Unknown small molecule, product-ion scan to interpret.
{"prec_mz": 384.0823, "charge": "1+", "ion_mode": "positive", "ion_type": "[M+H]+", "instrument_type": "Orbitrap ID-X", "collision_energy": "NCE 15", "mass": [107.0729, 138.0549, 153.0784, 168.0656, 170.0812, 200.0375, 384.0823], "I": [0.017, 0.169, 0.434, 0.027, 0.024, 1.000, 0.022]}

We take [M+H]+, so the intact neutral weighs 384.0823 - 1.0073 = 383.0750 Da.
Mass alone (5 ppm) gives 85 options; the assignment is C16H15F2N3O4S, error -0.3 ppm, RDBE 10.
Working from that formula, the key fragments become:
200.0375 C8H10NO3S+, loss of C8H6F2N2O
153.0784 C8H11NO2+, loss of C8H5F2N2O2S
138.0549 C7H8NO2+, loss of C9H8F2N2O2S
Explained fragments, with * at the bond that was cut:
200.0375 *[S+]([O-])Cc1nccc(OC)c1OC
153.0784 *Cc1nccc(OC)c1OC
138.0549 *c1nccc(OC)c1OC
Result: pantoprazole | C16H15F2N3O4S | COc1ccnc(C[S+]([O-])c2nc3ccc(OC(F)F)cc3[nH]2)c1OC
Class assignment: Sulfinylbenzimidazoles
